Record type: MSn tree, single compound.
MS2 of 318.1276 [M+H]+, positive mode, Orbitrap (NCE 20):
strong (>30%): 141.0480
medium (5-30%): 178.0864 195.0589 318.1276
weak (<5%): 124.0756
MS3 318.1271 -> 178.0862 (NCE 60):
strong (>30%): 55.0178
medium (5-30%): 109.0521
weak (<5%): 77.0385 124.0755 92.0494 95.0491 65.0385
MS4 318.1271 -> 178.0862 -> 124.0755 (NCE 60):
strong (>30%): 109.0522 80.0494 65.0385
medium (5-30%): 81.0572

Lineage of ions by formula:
C16H20N3O2S+ -(C6H8N2S)-> C10H12NO2+ -(C3H2O)-> C7H10NO+
Neutral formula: C16H19N3O2S. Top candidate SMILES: COc1ccccc1NC(=O)CCSc1nc(C)cc(C)n1.
